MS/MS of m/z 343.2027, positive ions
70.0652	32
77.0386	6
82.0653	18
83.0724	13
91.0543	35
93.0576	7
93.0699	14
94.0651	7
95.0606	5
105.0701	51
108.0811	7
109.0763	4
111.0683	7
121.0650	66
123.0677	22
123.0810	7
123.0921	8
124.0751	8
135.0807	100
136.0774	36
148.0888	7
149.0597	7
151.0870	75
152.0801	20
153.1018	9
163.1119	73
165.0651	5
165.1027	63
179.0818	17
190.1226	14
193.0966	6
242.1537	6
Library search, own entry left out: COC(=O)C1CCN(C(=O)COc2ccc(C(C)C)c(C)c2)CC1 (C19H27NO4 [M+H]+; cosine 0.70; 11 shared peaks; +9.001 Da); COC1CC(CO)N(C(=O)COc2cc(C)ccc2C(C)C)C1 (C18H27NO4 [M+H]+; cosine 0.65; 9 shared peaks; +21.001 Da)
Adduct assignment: [M+H]+
Formula: C20H26N2O3
Label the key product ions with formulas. 165.1027 C9H13N2O+, 163.1119 C11H15O+, 151.0870 C8H11N2O+, 135.0807 C9H11O+, 121.0650 C8H9O+
Characteristic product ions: 91.0543 = benzyl/tropylium, 70.0652 = pyrrolinium (proline/pyrrolidine immonium)
What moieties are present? amide; benzene ring; pyrrolidine
Predicted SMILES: c1c(C2CCCN2C(=O)COc2cc(C)ccc2C(C)C)noc1C
Instrument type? Bruker timsTOF Pro 2
Energy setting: 40 eV
CCS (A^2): 188.1
